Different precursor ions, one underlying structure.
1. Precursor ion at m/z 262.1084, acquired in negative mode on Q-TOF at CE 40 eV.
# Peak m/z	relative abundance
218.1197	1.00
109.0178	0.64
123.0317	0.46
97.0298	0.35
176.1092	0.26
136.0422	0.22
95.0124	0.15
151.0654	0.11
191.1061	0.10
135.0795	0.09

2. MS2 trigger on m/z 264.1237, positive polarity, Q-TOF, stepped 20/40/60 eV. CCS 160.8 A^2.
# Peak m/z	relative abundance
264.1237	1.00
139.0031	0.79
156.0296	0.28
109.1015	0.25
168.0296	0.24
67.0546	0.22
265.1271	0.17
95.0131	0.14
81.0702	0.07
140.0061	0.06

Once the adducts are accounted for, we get 263.1157 from 262.1084 as [M-H]-, 263.1164 from 264.1237 as [M+H]+.
Question: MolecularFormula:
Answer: C14H17NO4
Question: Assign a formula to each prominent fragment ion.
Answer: from the [M-H]- precursor, 218.1197 C13H16NO2-; 176.1092 C11H14NO-; 123.0317 C6H5NO2-; 109.0178 C5H3NO2-; 97.0298 C5H5O2-
Question: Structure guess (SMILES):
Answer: C1CCC2CCCN(C(=O)c3ccc(C(=O)O)o3)C12
